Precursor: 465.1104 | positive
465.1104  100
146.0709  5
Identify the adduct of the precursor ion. [M+H]+. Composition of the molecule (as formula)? C22H18Cl2N8. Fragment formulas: 146.0709 C8H8N3+. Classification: Diazines / Pyrimidines and pyrimidine derivatives. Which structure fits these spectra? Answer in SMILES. Cc1cnc(-c2cnc(NCCNc3ccc(C#N)cn3)nc2-c2ccc(Cl)cc2Cl)[nH]1. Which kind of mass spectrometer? Orbitrap ID-X. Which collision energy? 15% (normalized).
